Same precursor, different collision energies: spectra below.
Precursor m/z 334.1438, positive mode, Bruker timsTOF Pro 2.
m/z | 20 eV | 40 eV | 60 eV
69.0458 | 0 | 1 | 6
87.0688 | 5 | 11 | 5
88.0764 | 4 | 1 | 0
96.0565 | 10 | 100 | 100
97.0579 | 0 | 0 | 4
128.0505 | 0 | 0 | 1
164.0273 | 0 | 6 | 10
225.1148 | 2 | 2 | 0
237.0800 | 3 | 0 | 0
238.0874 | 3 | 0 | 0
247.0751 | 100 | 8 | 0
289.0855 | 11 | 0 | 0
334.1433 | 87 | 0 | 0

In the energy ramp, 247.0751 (C12H12ClN4+) starts as the base peak and 96.0565 (C4H6N3+) ends as it.
Adduct: [M+H]+
Fragments: 289.0855 C14H14ClN4O+, 247.0751 C12H12ClN4+, 96.0565 C4H6N3+
Formula: C16H20ClN5O
Smiles: CN(C)C(=O)CC1CN(Cc2cnn(C)n2)c2ccc(Cl)cc21
Name: 2-{5-chloro-1-[(2-methyl-2H-1,2,3-triazol-4-yl)methyl]-2,3-dihydro-1H-indol-3-yl}-N,N-dimethylacetamide
